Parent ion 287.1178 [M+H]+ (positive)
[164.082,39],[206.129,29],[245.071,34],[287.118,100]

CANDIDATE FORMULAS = C19H14N2O (-0.3 ppm), C11H16ClFN6 (-1.3 ppm), C11H18N4O3S (+2.0 ppm), C18H19ClO (-6.7 ppm); 32 CHNOPSFCl formulas within 10 ppm
FORMULA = C11H18N4O3S
FRAGMENTS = 245.071 C8H13N4O3S+; 206.129 C11H16N3O+; 164.082 C8H10N3O+
SMILES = n1ccnc(N2CCC(S(N)(=O)=O)C2)c1OCCC
INSTRUMENT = Bruker timsTOF Pro 2
COLLISION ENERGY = 20 eV
CCS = 162.6
